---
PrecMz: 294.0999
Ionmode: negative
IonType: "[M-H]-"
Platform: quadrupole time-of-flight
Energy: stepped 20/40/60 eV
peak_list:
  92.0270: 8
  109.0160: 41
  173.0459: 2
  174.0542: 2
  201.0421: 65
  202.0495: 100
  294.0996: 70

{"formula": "C15H13N5O2", "precursor_ion": "C15H12N5O2-", "smiles": "O=C(Nc1nnc[nH]1)c1cccc(OCc2cccnc2)c1"}
